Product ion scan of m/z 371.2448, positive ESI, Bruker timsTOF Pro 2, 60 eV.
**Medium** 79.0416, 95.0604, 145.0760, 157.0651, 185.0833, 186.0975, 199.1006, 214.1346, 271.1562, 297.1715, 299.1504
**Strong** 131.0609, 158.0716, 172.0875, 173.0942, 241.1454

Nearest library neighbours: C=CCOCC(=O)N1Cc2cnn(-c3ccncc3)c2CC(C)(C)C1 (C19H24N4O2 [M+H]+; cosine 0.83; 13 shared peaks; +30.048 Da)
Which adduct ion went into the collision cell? [M+H]+
What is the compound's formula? C21H30N4O2
Precursor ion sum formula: C21H31N4O2+
What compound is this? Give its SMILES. COC(CC(C)C)C(=O)N1Cc2cnn(-c3ccncc3)c2CC(C)(C)C1
